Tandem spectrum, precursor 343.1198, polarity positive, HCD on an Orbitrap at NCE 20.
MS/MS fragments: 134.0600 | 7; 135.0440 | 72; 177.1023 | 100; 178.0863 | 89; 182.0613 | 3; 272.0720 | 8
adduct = [M+H]+
candidate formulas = C14H20Cl2N6 (-0.4 ppm), C17H15FN4O3 (-0.9 ppm), C20H14N4O2 (+2.5 ppm), C10H21ClFN6O2P (-3.2 ppm), C12H18N6O4S (+4.4 ppm); 40 CHNOPSFCl formulas within 5 ppm
formula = C17H15FN4O3
smiles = c1(F)ccc2nnn(CCNC(=O)c3ccccc3OC)c(=O)c2c1
